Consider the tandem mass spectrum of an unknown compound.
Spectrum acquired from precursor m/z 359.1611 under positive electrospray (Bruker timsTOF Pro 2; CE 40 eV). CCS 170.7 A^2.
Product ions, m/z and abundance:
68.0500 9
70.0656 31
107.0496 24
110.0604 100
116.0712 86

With [M+H]+ as the ion type, we get M = 359.1611 - 1.0073 = 358.1538.
Taking C19H22N2O5 from the 72 candidates at 10 ppm (+2.7 ppm error, RDBE 10).
Main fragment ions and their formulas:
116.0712 C5H10NO2+, loss of C14H13NO3
110.0604 C6H8NO+, loss of C13H15NO4
107.0496 C7H7O+, loss of C12H16N2O4; hydroxybenzyl
70.0656 C4H8N+, loss of C15H15NO5; pyrrolinium (proline/pyrrolidine immonium)
68.0500 C4H6N+, loss of C15H17NO5
Parts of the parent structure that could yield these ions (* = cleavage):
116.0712 *N1CCCC1C(=O)O
110.0604 *Cc1c(C)noc1C
70.0656 *C1CCCN1*
68.0500 *C1CCCN1*
Identified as Cc1noc(C)c1COc1ccc(CC(=O)N2CCCC2C(=O)O)cc1 (molecular formula C19H22N2O5).
